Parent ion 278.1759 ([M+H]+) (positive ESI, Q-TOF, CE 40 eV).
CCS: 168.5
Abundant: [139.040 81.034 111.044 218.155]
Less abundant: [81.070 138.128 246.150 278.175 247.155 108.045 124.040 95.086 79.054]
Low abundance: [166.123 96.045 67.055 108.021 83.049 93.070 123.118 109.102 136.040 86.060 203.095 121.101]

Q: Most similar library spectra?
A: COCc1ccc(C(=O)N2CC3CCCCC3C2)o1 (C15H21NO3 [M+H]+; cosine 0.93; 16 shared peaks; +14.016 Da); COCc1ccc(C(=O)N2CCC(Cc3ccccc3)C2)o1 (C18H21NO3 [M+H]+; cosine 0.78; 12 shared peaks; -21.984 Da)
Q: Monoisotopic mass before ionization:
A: 277.1678
Q: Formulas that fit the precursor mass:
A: C16H23NO3 (+3.0 ppm), C14H25F2NS (+3.8 ppm), C11H24ClN5O (+6.1 ppm); 9 CHNOPSFCl formulas within 10 ppm
Q: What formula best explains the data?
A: C16H23NO3
Q: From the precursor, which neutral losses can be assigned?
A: CH4O (methanol) to 246.150
Q: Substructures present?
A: amide, methoxy, pyrrolidine, furan
Q: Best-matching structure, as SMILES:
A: COCc1ccc(C(=O)N2CCC3(CCCCC3)C2)o1
Q: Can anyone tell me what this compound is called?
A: 2-[5-(methoxymethyl)furan-2-carbonyl]-2-azaspiro[4.5]decane
